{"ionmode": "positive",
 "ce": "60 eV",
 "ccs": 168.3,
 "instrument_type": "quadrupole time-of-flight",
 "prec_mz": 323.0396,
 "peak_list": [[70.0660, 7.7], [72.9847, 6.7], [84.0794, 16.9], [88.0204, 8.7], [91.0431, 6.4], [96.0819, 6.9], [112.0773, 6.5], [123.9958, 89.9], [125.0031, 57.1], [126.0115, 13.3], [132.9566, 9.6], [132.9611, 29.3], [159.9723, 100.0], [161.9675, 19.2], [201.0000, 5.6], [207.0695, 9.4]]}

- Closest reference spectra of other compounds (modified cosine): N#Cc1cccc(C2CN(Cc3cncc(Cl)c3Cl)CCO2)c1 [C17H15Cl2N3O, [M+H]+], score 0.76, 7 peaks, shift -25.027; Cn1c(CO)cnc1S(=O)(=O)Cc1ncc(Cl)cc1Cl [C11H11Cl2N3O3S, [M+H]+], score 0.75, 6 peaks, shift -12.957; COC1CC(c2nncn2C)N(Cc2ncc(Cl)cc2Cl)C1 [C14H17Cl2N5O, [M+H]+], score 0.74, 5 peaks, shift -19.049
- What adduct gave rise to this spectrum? [M+H]+
- From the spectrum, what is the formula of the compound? C12H16Cl2N2O2S
- Ion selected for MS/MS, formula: C12H17Cl2N2O2S+
- Key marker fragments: 84.0794 = tetrahydropyridinium (piperidine type)
- Identify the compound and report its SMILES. S(C)(=O)(=O)C1CCCN(Cc2cncc(Cl)c2Cl)C1
